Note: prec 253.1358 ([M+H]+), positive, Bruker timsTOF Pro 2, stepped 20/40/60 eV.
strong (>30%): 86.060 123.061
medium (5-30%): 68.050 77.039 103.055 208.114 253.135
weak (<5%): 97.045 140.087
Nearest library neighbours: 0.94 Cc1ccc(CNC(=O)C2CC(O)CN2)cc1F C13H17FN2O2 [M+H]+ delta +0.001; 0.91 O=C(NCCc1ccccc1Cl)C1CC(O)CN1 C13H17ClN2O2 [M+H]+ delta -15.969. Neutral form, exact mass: 252.1274. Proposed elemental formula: C13H17FN2O2. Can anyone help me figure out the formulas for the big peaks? 208.114 C12H15FNO+; 123.061 C8H8F+; 86.060 C4H8NO+. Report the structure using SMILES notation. Cc1cc(CNC(=O)C2CC(O)CN2)ccc1F.
